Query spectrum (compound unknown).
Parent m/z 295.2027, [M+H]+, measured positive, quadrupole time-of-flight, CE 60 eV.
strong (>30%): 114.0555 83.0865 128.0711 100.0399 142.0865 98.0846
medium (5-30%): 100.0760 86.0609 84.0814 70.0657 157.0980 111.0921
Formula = C16H26N2O3
Name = 3-[4-(2-cyclopentylacetyl)-1,4-diazepan-1-yl]oxolan-2-one
Smiles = C1COC(=O)C1N1CCCN(C(=O)CC2CCCC2)CC1
